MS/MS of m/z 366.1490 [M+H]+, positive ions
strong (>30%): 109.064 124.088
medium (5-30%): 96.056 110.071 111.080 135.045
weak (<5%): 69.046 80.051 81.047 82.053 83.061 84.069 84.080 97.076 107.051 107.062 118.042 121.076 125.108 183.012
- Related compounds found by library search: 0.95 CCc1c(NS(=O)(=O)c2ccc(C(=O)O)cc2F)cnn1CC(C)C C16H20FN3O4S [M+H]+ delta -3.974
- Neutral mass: 365.1409
- Candidate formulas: C14H24FN3O5S (-0.9 ppm), C17H23N3O4S (+2.2 ppm), C16H26Cl2FN3O (-5.4 ppm); 82 CHNOPSFCl formulas within 10 ppm
- Predicted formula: C17H23N3O4S
- Report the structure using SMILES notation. O=S(=O)(Nc1cnn(CC(C)C)c1CC)c1ccc(C(=O)O)c(C)c1
- Instrument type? Bruker timsTOF Pro 2
- Energy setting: 60 eV
- CCS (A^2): 189.7
